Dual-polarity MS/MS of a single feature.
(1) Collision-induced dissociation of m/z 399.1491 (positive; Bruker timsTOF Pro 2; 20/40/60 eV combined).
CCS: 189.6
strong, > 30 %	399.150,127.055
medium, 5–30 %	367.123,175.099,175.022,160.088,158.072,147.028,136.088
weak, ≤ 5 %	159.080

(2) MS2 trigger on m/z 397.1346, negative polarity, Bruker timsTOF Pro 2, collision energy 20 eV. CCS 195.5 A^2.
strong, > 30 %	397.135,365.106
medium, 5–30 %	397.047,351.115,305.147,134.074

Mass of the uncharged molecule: 398.1418 from 399.1491 as [M+H]+; 398.1419 from 397.1346 as [M-H]-.
FORMULA	C20H22N4O3S
FRAGMENTS	from the [M+H]+ precursor, 367.123 C19H19N4O2S+, 175.099 C9H11N4+, 175.022 C10H7OS+, 160.088 C9H10N3+, 127.055 C10H7+
SMILES	O=S(=O)(c1cccc2ccccc12)N1CC(OC)CC1c1nc(C2CC2)n[nH]1
